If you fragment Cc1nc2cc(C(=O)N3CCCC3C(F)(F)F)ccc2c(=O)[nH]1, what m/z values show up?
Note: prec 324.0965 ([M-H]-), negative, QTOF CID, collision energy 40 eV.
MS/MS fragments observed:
mz,intensity,formula
324.0965,100,C15H13F3N3O2-
304.0901,17,C15H12F2N3O2-
284.0834,23,C15H11FN3O2-
282.0685,3,
276.0587,17,C13H8F2N3O2-
264.0777,33,C15H10N3O2-
263.0695,14,
254.0932,15,C14H12N3O2-
236.0829,25,C14H10N3O-
228.0573,10,
226.0625,2,C12H8N3O2-
221.0706,9,
209.0719,3,
195.0562,5,
184.0516,29,C10H6N3O-
158.0482,47,C9H6N2O-
CCS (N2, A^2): 176.1
